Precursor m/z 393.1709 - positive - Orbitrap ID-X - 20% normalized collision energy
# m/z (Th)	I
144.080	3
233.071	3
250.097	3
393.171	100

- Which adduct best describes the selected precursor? [M+H]+
- Which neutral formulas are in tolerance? C25H20N4O (-0.2 ppm), C14H25FN6O4S (-1.5 ppm), C18H26F2O7 (-2.6 ppm), C15H26F5N2O2P (-4.0 ppm); 61 CHNOPSFCl formulas within 5 ppm
- Molecular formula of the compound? C25H20N4O
- Elucidated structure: O=C(NCCc1c[nH]c2ccccc12)c1cc(-c2ccccn2)nc2ccccc12
